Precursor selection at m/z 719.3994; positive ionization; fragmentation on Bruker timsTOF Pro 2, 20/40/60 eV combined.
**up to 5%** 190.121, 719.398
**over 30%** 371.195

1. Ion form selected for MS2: [2M+Na]+
2. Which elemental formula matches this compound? C19H28N2O4
3. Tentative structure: COCC(NC(=O)N1CC2(CCC2)C1C1CCCO1)c1ccc(C)o1
